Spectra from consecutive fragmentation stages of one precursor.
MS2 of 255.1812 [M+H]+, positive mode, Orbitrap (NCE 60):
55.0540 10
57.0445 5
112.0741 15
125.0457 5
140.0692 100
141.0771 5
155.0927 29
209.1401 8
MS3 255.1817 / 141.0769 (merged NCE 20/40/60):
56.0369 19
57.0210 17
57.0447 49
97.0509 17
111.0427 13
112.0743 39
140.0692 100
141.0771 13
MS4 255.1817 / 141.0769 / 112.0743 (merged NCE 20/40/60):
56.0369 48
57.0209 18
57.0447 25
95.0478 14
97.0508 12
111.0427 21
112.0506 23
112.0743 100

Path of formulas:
C12H23N4O2+, minus C7H14O gives C5H9N4O+, minus CHO gives C4H8N4+
1. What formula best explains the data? C12H22N4O2
2. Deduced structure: c1(OC)cnc(NC)nc1NC(CO)CCCC
3. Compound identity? Interferon receptor agonist
